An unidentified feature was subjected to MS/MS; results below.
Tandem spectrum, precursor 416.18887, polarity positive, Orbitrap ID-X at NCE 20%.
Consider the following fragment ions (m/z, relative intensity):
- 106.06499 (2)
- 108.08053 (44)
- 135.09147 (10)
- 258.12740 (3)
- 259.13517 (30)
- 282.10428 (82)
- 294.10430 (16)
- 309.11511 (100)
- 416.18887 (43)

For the [M+H]+ case the neutral comes to 416.18887 - 1.0073 = 415.1816 Da.
There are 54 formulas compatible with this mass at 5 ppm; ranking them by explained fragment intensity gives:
C15H25N7O7 +0.1 ppm, 100%
C26H26ClN3 +0.2 ppm, 100%
C21H23F2N5O2 -0.9 ppm, 100%
C16H24ClF2N9 +1.1 ppm, 100%
C12H25F3N9O2P -1.2 ppm, 100%
Although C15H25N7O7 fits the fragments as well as C26H26ClN3 does, the formula is C26H26ClN3 (+0.2 ppm, RDBE 15).
Assigned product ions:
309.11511 C19H18ClN2+, loss of C7H9N
294.10430 C19H17ClN+, loss of C7H10N2
282.10428 C18H17ClN+, loss of C8H10N2
259.13517 C19H17N+, loss of C7H10ClN2
108.08053 C7H10N+, loss of C19H17ClN2
Thus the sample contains Rupatadine (C26H26ClN3), drawn as Cc1cncc(CN2CCC(=C3c4ccc(Cl)cc4CCc4cccnc43)CC2)c1.
